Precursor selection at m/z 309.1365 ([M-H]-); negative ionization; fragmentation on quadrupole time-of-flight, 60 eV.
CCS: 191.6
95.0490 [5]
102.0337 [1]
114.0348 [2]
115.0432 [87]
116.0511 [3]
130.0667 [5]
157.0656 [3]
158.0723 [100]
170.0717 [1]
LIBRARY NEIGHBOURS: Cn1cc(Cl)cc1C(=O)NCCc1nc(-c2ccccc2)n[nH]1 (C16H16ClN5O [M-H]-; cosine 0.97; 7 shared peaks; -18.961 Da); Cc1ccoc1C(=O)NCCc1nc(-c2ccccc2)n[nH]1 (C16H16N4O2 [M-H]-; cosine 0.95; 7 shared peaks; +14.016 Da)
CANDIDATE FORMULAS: C12H21F3N4S (-0.4 ppm), C11H24Cl2N6 (-0.6 ppm), C17H18N4O2 (+2.6 ppm); 32 CHNOPSFCl formulas within 10 ppm
FORMULA: C17H18N4O2
FRAGMENTS: 158.0723 C9H8N3-; 95.0490 C6H7O-
GROUPS: amide, benzene ring, furan
SMILES: CCc1ccc(C(=O)NCCc2nc(-c3ccccc3)n[nH]2)o1
NAME: 5-ethyl-N-[2-(3-phenyl-1H-1,2,4-triazol-5-yl)ethyl]furan-2-carboxamide
